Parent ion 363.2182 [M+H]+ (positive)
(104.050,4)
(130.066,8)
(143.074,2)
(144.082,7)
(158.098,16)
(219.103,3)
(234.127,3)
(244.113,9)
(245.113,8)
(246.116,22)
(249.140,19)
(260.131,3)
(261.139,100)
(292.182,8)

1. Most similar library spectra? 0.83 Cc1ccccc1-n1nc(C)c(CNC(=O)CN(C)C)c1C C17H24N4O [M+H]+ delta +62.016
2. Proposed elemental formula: C22H26N4O
3. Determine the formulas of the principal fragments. 292.182 C19H22N3+, 261.139 C18H17N2+, 249.140 C17H17N2+, 246.116 C17H14N2+, 244.113 C18H14N+
4. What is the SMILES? CCNC(=O)N(C)Cc1cn(-c2ccccc2)nc1-c1ccc(C)c(C)c1
5. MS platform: Bruker timsTOF Pro 2
6. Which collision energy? 40 eV
7. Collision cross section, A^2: 198.7
